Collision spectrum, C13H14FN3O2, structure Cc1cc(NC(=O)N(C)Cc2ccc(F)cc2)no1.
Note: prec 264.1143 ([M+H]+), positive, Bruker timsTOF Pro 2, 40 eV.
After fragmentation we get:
strong (>30%): 109.0452 [C7H6F+]
medium (5-30%): 83.0292
weak (<5%): 148.0564 [C9H7FN+]
CCS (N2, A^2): 154.2
